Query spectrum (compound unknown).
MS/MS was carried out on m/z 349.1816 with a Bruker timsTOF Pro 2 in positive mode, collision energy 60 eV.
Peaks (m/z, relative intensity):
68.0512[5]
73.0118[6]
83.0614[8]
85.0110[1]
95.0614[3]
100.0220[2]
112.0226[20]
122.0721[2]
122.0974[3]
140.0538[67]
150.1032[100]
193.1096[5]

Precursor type [M+H]+; M(neutral) = 349.1816 - 1.0073 = 348.1743 Da.
Formula: C16H24N6OS, +3.1 ppm, RDBE 8 (one of 45 candidates at 10 ppm).
Top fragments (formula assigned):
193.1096 C9H13N4O+, loss of C7H12N2S
150.1032 C8H12N3+, loss of C8H13N3OS
140.0538 C7H10NS+, loss of C9H15N5O
112.0226 C5H6NS+, loss of C11H19N5O
83.0614 C4H7N2+, loss of C12H18N4OS
Our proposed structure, CCc1nc2n(n1)CCCC2NC(=O)NC(CC)c1ncc(C)s1, matches the formula C16H24N6OS.
